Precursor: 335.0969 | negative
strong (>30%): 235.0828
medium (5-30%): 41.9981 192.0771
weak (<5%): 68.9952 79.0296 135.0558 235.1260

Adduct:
[M-H]-
Monoisotopic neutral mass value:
336.1045
What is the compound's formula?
C12H15F3N4O4
Precursor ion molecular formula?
C12H14F3N4O4-
Inferred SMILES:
Cn1c(=O)cc(N2CCC(NC(=O)OCC(F)(F)F)C2)[nH]c1=O
Which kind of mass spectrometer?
Orbitrap ID-X
Energy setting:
stepped or merged NCE 15/20/60
